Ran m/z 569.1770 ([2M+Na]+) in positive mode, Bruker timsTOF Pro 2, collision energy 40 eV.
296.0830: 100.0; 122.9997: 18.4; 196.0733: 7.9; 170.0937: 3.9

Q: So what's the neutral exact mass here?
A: 273.0936
Q: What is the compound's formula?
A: C14H15N3OS
Q: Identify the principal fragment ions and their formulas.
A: 296.0830 C14H15N3NaOS+; 196.0733 C11H11NNaO+; 170.0937 C10H13NNa+; 122.9997 C3H4N2NaS+
Q: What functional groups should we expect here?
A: urea, benzene ring, thiazole
Q: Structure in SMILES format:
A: c1csc(NC(=O)NC2CCCc3ccccc32)n1
Q: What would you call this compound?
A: 1-(1,2,3,4-tetrahydronaphthalen-1-yl)-3-(1,3-thiazol-2-yl)urea
